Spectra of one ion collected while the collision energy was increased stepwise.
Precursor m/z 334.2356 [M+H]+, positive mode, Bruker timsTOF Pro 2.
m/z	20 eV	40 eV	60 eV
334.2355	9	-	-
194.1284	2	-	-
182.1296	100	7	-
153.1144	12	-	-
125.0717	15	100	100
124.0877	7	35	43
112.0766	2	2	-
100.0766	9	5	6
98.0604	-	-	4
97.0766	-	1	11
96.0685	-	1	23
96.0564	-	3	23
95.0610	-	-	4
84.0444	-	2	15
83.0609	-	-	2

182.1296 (C9H16N3O+) rules the low-energy spectrum, and 125.0717 (C6H9N2O+) rules the high-energy one.
fragments: 182.1296 C9H16N3O+, 153.1144 C7H13N4+, 125.0717 C6H9N2O+, 124.0877 C6H10N3+, 97.0766 C5H9N2+, 96.0685 C5H8N2+, 96.0564 C4H6N3+, 84.0444 C4H6NO+
formula: C16H27N7O
smiles: CCn1nc(C)c(CNCC2OCCN(C)C2c2cncn2C)n1
